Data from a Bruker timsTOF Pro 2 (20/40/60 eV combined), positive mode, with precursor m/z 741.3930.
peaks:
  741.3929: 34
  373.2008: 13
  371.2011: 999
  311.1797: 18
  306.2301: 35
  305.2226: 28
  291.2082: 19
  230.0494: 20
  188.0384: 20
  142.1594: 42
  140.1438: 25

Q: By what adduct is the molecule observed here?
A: [2M+H]+
Q: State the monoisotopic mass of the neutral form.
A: 370.1926
Q: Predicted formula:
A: C18H30N2O4S
Q: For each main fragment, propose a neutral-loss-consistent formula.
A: 142.1594 C9H20N+
Q: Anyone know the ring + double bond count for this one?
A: 5
Q: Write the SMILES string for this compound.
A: CC(=O)N1CC2(C1)C(C(=O)N1CC(C)(C)CC(C)(C)C1)CCS2(=O)=O
